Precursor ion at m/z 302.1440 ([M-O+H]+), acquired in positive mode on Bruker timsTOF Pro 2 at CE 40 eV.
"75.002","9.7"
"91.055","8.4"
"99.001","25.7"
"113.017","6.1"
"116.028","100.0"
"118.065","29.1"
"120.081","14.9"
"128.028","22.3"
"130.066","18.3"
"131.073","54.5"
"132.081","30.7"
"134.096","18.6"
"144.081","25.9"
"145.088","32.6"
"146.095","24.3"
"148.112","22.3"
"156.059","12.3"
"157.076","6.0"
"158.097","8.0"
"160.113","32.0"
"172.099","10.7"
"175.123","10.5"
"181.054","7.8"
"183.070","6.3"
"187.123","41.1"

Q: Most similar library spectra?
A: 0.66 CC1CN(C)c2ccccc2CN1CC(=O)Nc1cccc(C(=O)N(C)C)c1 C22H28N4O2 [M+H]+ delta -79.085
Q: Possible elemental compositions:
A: C15H19N5OS (+1.9 ppm), C15H16FN5O2 (+8.9 ppm), C11H21F2NO7 (+9.6 ppm); 40 CHNOPSFCl formulas within 10 ppm
Q: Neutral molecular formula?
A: C15H19N5OS
Q: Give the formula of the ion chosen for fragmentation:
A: C15H20N5S+
Q: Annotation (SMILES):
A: Cc1nnc(NC(=O)N2Cc3ccccc3N(C)CC2C)s1
